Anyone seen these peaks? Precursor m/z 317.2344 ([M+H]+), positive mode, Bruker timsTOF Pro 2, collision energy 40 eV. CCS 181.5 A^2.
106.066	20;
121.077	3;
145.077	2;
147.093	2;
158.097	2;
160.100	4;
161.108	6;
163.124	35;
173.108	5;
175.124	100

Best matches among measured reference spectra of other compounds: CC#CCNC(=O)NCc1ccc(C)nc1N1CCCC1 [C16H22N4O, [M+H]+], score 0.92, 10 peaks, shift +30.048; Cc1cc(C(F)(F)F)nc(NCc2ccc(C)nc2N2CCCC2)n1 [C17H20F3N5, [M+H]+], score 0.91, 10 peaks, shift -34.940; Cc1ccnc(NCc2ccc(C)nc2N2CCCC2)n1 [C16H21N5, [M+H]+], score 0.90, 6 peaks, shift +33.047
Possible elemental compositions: C18H28N4O (+2.6 ppm), C16H33N2O2P (-2.7 ppm), C8H26F2N10O (+3.8 ppm), C18H36S2 (+4.0 ppm), C13H28F4N4 (+6.7 ppm); 10 CHNOPSFCl formulas within 10 ppm
Neutral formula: C18H28N4O
Key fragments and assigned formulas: 175.124 C11H15N2+; 173.108 C11H13N2+; 163.124 C10H15N2+; 161.108 C10H13N2+; 160.100 C10H12N2+; 121.077 C7H9N2+; 106.066 C7H8N+
Functional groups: urea; pyridine; pyrrolidine
Suggested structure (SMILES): C(CC)(CC=C)NC(=O)NCc1ccc(C)nc1N1CCCC1
